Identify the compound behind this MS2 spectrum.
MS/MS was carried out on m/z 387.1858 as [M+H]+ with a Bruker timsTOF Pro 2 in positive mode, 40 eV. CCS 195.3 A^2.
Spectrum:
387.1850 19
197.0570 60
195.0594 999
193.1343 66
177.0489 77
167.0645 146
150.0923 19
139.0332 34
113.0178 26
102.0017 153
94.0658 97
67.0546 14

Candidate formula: C20H26N4O2S. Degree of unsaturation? 10. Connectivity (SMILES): COc1ccccc1N1CCN(C(=O)C2CCN(c3nccs3)CC2)CC1.
